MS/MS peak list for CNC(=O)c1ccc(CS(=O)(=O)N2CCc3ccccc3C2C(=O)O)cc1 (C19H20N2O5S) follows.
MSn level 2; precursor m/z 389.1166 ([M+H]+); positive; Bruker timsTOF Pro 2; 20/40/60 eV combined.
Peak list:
**dominant (>30%)** 120.081,148.076
**intermediate (5-30%)** 325.155,279.150,294.113,130.066,118.042,90.047,176.071
**minor (<5%)** 91.055,132.081,107.050,250.124
